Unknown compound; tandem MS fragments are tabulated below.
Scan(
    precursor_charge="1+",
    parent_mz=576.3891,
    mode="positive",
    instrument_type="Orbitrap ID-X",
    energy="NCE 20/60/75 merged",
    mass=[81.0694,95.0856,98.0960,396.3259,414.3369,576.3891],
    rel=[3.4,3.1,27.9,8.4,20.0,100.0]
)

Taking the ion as [M+H]+, the neutral mass is 576.3891 - 1.0073 = 575.3818 Da.
62 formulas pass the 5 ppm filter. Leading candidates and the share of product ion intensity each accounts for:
C33H53NO7 -0.7 ppm, 100%
C30H53N7S2 +2.5 ppm, 100%
C34H49N5O3 -3.0 ppm, 100%
Product-ion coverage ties C33H53NO7 with C30H53N7S2; formula assigned as C33H53NO7 (-0.7 ppm, RDBE 8).
Given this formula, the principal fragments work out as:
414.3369 C27H44NO2+, loss of an anhydrohexose (C6H10O5)
396.3259 C27H42NO+, loss of a hexose (C6H12O6)
98.0960 C6H12N+, loss of C27H42O7
95.0856 C7H11+, loss of C26H43NO7
81.0694 C6H9+, loss of C27H45NO7
Record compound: 6-oxocevan-2-yl hexopyranoside [C33H53NO7] CC1CCC2C(C)C3CCC4C(CC5C4CC(=O)C4CCC(OC6OC(CO)C(O)C(O)C6O)CC45C)C3CN2C1
